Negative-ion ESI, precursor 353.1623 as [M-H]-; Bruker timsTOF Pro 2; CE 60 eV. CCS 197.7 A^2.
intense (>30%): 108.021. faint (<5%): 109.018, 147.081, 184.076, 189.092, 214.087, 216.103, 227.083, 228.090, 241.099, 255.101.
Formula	C19H22N4O3
Smiles	C1CC(c2cccc(C(=O)Nc3cnn(CC(=O)NC4CC4)c3)c2)CO1
